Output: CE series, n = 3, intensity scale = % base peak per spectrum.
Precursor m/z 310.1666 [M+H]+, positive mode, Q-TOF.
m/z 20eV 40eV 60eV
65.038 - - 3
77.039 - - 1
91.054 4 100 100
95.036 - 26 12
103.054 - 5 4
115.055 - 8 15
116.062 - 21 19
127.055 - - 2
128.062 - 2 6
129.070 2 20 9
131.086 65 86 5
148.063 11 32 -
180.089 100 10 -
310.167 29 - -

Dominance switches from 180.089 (C7H10N5O+) to 91.054 (C7H7+) across the collision energy range.
Write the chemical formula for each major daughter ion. 180.089 C7H10N5O+; 148.063 C6H6N5+; 131.086 C10H11+; 129.070 C10H9+; 116.062 C9H8+; 115.055 C9H7+; 91.054 C7H7+
Neutral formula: C17H19N5O
Proposed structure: c1cccc(C2CC2CNc2cc(COC)nc3ncnn23)c1
